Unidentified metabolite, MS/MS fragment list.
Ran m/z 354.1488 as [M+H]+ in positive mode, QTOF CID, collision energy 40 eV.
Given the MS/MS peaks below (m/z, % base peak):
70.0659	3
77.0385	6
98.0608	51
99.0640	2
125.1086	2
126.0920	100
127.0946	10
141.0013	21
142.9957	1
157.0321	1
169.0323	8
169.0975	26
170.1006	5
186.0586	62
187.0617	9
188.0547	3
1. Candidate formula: C16H23N3O4S
2. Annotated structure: c1ccccc1S(=O)(=O)CCNC(=O)NCCCN1CCCC1=O
3. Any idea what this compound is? 1-[2-(benzenesulfonyl)ethyl]-3-[3-(2-oxopyrrolidin-1-yl)propyl]urea
